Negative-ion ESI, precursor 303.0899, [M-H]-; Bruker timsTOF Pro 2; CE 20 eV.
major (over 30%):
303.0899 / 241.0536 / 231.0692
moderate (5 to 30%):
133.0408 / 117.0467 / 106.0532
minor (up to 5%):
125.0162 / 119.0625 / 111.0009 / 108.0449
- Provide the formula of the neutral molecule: C16H17ClN2O2
- Predicted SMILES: c1cccc(NC(=O)C(C)O)c1NCc1ccc(Cl)cc1
- Name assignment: N-(2-{[(4-chlorophenyl)methyl]amino}phenyl)-2-hydroxypropanamide
